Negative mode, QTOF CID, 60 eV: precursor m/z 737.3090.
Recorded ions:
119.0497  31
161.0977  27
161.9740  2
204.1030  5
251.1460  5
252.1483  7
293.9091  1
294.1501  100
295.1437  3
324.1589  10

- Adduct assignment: [2M-H]-
- Neutral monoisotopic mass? 369.1576
- Write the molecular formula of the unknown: C21H23NO5
- Elemental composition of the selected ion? C42H45N2O10-
- Formula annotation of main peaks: 324.1589 C20H22NO3-, 294.1501 C19H20NO2-, 204.1030 C12H14NO2-, 161.0977 C11H13O-, 119.0497 C8H7O-
- Calculate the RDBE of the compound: 11
- Structure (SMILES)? COc1ccc(CNC(=O)C2(c3ccccc3)CCOCC2)cc1C(=O)O
